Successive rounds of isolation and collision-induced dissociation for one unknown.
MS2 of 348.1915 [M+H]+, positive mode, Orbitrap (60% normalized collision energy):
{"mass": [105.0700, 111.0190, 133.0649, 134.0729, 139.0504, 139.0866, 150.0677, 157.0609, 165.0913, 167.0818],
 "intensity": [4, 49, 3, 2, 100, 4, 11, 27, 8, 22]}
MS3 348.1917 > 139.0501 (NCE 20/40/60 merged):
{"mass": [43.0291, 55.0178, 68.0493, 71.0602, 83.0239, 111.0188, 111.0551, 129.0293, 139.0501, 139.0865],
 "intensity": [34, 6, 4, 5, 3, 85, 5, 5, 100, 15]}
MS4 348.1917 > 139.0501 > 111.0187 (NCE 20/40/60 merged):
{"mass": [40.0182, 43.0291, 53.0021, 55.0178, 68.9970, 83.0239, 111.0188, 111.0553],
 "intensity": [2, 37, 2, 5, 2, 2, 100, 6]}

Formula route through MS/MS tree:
C18H26N3O4+ -(C12H19NO2)-> C6H7N2O2+ -(C2H4)-> C4H3N2O2+
Question: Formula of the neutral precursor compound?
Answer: C18H25N3O4
Question: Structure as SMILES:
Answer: CCOc1nn(CC)cc1C(=O)NCCc1ccc(OC)c(OC)c1
